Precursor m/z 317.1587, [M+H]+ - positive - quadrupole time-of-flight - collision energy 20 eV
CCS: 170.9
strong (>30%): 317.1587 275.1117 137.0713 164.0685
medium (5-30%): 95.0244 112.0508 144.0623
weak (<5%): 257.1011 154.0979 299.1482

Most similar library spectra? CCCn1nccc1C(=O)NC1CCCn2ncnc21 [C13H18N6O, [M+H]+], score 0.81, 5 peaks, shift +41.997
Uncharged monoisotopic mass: 316.1511
Proposed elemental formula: C14H19F3N4O
The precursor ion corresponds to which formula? C14H20F3N4O+
Proposed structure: CC(C)n1nccc1C(=O)NCC12CNCC1(C(F)(F)F)C2
